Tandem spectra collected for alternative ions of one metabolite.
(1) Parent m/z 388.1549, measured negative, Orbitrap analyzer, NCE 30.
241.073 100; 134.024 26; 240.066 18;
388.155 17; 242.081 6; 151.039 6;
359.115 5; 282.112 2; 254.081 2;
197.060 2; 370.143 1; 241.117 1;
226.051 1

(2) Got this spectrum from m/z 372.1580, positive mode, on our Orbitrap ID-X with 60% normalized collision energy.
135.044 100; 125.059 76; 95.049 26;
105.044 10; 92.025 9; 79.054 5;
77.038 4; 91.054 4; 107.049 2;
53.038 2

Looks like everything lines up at 389.1622 from 388.1549 as [M-H]-, 389.1613 from 372.1580 as [M+H-H2O]+ neutral.
{"formula": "C24H23NO4", "fragments": "from the [M+H-H2O]+ precursor, 135.044 C8H7O2+, 95.049 C6H7O+, 92.025 C6H4O+, 79.054 C6H7+, 77.038 C6H5+", "smiles": "CCC(Oc1cccc(NC(=O)c2cccc(OC)c2)c1)C(=O)c1ccccc1"}
